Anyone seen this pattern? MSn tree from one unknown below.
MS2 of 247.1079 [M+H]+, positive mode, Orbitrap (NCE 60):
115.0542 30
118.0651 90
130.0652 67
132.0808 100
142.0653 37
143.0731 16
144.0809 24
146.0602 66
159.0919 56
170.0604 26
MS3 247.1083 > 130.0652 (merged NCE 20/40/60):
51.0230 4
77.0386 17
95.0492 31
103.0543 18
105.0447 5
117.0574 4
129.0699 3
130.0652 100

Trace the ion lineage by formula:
C13H15N2O3+ -(C4H7NO3)-> C9H8N+
- So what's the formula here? C13H14N2O3
- 2D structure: CC(=O)NC(Cc1c[nH]c2ccccc12)C(=O)O
- Best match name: N-Acetyl-L-tryptophan
